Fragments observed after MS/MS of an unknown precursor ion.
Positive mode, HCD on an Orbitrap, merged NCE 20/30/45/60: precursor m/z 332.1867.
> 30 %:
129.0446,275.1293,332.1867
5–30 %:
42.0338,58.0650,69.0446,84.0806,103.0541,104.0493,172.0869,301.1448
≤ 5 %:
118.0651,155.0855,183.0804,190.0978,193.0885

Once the [M+H]+ adduct is accounted for, M = 332.1867 - 1.0073 = 331.1794 Da.
Filtering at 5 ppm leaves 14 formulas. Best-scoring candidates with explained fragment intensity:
C12H22F5N5 -0.3 ppm, 64%
C20H21N5 -0.8 ppm, 98%
C12H25N7O2S +1.1 ppm, 75%
C17H22FN5O -4.3 ppm, 58%
Since C20H21N5 explains more fragment intensity than any rival, it was chosen (-0.8 ppm, RDBE 13).
Top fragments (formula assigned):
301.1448 C19H17N4+, loss of methylamine (CH5N)
275.1293 C17H15N4+, loss of C3H7N
84.0806 C5H10N+, loss of C15H12N4
69.0446 C3H5N2+, loss of C17H17N3
42.0338 C2H4N+, loss of C18H18N4
Best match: CN1CCN(c2nnc(-c3ccccc3)c(-c3ccccc3)n2)CC1 [C20H21N5]
